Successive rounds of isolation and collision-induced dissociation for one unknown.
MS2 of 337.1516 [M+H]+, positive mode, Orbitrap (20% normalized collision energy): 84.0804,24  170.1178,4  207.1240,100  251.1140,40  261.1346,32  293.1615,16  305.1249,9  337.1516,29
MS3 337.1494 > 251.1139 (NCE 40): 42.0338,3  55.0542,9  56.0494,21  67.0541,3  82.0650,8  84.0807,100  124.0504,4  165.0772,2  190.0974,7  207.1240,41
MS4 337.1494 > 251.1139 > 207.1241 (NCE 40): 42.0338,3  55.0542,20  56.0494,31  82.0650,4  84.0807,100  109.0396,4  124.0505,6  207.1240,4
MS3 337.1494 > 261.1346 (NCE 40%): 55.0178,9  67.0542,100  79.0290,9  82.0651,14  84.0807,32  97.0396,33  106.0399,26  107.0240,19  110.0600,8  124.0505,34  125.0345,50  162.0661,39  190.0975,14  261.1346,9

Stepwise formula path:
C15H21N4O5+ -(C4H6O2)-> C11H15N4O3+ -(CO2)-> C10H15N4O+
C15H21N4O5+ -(C2H4O3)-> C13H17N4O2+
1. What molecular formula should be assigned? C15H20N4O5
2. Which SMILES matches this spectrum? COCCC(=O)N1CCC(NC(=O)c2cnc(C(=O)O)cn2)CC1
